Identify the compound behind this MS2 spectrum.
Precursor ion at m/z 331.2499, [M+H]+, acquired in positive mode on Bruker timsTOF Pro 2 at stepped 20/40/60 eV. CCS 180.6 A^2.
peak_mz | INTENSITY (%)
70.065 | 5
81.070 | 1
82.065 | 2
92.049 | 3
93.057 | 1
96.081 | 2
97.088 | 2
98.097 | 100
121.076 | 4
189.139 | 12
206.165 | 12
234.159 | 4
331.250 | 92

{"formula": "C19H30N4O", "smiles": "CC1CN(Cc2ccccn2)CCC1NC(=O)C1(C)CCCCN1", "name": "2-methyl-N-{3-methyl-1-[(pyridin-2-yl)methyl]piperidin-4-yl}piperidine-2-carboxamide"}
